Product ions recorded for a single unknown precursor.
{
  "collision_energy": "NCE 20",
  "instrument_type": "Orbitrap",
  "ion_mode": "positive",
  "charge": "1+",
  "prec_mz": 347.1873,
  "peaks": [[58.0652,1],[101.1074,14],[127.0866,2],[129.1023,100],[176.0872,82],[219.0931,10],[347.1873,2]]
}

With [M+H]+ as the ion type, we get M = 347.1873 - 1.0073 = 346.1800.
Of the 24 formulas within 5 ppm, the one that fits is C18H23FN4O2 (-1.4 ppm, RDBE 9).
Breaking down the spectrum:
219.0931 C12H12FN2O+, loss of C6H12N2O
176.0872 C11H11FN+, loss of C7H13N3O2
129.1023 C6H13N2O+, loss of C12H11FN2O
101.1074 C5H13N2+, loss of C13H11FN2O2
Interpreted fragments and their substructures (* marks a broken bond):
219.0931 *C(=O)NCCc1cn(C)c2cc(F)ccc12
176.0872 *CCc1cn(C)c2cc(F)ccc12
129.1023 *N1CC(=O)N(C)C(C)C1
The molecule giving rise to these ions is CC1CN(C(=O)NCCc2cn(C)c3cc(F)ccc23)CC(=O)N1C (C18H23FN4O2).
